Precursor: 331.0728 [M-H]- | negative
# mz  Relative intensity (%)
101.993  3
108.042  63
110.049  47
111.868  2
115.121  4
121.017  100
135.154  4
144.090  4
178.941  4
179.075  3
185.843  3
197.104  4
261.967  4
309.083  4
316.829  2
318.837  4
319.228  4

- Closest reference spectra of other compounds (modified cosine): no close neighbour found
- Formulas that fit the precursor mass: C17H14F2N2OS (+1.8 ppm), C16H13FN2O5 (-2.3 ppm), C9H14Cl2N10 (+6.3 ppm); 93 CHNOPSFCl formulas within 10 ppm
- What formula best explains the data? C16H13FN2O5
- Please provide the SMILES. O=C(O)c1ccc(C(=O)NC2CCN(c3ccccc3F)C2=O)o1
- Chemical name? 5-{[1-(2-fluorophenyl)-2-oxopyrrolidin-3-yl]carbamoyl}furan-2-carboxylic acid
- MS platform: Bruker timsTOF Pro 2
- Collision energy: 60 eV
- Collision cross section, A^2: 184.6
